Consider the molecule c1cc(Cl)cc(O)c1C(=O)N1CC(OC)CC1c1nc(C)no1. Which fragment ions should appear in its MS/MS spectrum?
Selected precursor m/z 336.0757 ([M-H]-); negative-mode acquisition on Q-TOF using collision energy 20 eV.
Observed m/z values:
- > 30 %: 336.0755 [C15H15ClN3O4-], 245.0123 [C12H6ClN2O2-]
- 5–30 %: 220.0172 [C11H7ClNO2-], 151.9902 [C7H3ClNO-], 219.0345, 252.0425 [C12H11ClNO3-], 170.9834
